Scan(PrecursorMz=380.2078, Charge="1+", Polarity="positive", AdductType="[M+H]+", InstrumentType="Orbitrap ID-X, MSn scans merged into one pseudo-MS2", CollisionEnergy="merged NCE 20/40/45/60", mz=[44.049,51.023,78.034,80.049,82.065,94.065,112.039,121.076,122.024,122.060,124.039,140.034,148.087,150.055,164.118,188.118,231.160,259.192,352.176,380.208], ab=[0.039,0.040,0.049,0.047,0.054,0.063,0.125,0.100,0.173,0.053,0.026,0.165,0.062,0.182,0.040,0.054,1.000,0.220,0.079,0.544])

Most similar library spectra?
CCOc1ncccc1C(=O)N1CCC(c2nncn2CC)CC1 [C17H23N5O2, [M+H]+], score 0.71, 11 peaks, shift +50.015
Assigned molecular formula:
C21H25N5O2
Which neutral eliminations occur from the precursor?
C2H4 (ethylene) to 352.176
SMILES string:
N1(C(=O)c2cccnc2OCC)CC2CN(c3ccc(C4CC4)nn3)CC2C1
